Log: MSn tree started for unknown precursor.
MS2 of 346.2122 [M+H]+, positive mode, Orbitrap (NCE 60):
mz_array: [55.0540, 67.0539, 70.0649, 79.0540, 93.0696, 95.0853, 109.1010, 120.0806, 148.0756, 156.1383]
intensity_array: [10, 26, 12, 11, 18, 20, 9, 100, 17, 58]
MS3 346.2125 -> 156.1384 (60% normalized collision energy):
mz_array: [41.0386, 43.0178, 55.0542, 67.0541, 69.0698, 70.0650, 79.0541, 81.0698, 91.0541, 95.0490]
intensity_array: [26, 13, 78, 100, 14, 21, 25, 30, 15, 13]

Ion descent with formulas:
C19H28N3O3+ -(C10H10N2O2)-> C9H18NO+
- Deduce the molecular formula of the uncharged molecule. C19H27N3O3
- Putative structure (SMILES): CNC(=O)c1ccc(CNC(=O)N2CCC(C3CCOCC3)C2)cc1
